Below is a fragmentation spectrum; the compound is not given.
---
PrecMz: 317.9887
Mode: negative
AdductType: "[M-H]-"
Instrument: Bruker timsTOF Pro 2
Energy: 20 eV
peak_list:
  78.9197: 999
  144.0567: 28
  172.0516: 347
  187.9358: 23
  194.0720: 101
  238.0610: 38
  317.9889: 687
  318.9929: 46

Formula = C13H10BrN3O2
Smiles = O=C(NCc1nc2ccccc2[nH]1)c1ccoc1Br
